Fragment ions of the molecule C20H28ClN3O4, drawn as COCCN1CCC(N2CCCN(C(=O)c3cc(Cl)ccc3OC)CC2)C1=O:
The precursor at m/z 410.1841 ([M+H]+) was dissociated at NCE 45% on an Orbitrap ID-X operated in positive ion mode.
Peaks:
{"peaks": [[169.0045, 100.0, "C8H6ClO2+"], [226.0625, 19.9, "C11H13ClNO2+"], [295.1205, 17.4, "C15H20ClN2O2+"], [88.0752, 12.8, "C4H10NO+"], [238.0626, 8.5, "C12H13ClNO2+"], [58.0648, 2.3, "C3H8N+"], [199.1435, 2.3, "C10H19N2O2+"]]}
